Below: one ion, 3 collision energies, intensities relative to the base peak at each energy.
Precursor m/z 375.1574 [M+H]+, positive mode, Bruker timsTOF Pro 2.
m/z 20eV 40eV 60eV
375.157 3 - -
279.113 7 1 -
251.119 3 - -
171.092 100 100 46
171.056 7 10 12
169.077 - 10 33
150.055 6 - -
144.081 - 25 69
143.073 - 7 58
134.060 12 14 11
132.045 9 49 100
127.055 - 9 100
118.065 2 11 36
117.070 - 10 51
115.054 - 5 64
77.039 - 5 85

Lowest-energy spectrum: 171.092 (C11H11N2+) on top. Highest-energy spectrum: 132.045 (C8H6NO+) on top.
Formula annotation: C20H18N6O2. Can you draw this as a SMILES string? O=C(Cn1nnc2ccccc2c1=O)NCc1ccccc1Cn1cccn1. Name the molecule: 2-(4-oxo-3,4-dihydro-1,2,3-benzotriazin-3-yl)-N-({2-[(1H-pyrazol-1-yl)methyl]phenyl}methyl)acetamide.
